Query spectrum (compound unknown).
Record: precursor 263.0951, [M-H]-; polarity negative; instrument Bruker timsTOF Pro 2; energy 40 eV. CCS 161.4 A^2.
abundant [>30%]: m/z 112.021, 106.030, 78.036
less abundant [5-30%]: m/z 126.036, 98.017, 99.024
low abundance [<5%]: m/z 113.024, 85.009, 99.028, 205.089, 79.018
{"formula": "C12H13FN4O2", "smiles": "Cc1cc(NC(=O)Cn2cc(F)ccc2=O)n(C)n1"}
